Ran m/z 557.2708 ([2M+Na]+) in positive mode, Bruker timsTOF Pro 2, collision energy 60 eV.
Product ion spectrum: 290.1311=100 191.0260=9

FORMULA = C13H21N3OS
FRAGMENTS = 191.0260 C7H8N2NaOS+
SMILES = Cc1nc(C(C)NC(=O)N2CCCCCC2)cs1
NAME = N-[1-(2-methyl-1,3-thiazol-4-yl)ethyl]azepane-1-carboxamide
